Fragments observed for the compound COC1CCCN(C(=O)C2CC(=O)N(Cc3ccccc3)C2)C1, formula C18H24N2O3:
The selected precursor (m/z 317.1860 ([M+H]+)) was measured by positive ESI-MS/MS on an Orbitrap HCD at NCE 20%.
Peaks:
{84.081[3] 91.054[100] 116.107[2] 120.081[26] 175.039[3] 192.082[3] 198.112[69] 317.186[29]}
